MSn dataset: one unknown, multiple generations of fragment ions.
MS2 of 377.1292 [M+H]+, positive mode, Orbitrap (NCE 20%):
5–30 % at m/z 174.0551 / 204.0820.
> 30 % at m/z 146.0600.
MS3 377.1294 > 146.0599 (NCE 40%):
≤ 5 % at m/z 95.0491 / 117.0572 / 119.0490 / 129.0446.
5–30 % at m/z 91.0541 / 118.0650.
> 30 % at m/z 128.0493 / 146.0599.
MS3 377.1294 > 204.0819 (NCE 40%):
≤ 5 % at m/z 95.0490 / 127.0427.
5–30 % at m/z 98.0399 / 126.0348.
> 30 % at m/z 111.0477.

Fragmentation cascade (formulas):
C22H18FN2O3+ -(C13H10FNO2)-> C9H8NO+
C22H18FN2O3+ -(C10H7NO2)-> C12H11FNO+
Q: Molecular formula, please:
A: C22H17FN2O3
Q: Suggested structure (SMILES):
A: O=C1CC(C(=O)Nc2c(F)cccc2Oc2ccccc2)c2ccccc2N1
